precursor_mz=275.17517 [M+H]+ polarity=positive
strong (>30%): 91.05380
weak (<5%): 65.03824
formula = C16H22N2O2
groups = primary amine, carbamate, benzene ring
smiles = NC12CCCC(NC(=O)OCc3ccccc3)(CC1)C2
instrument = Orbitrap ID-X
collision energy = NCE 60
